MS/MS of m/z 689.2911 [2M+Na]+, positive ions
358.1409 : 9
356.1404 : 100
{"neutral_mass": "333.1511", "formula": "C17H23N3O2S", "instrument": "Bruker timsTOF Pro 2", "collision_energy": "20 eV", "ccs": "255.8"}
